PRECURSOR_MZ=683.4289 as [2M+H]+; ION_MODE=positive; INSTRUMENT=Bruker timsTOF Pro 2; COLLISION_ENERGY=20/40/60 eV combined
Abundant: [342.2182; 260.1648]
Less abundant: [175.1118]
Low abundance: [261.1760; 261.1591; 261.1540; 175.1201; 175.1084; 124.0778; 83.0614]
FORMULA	C20H27N3O2
SMILES	COc1ccc(C2(C(=O)NCCCn3ccnc3C)CCCC2)cc1
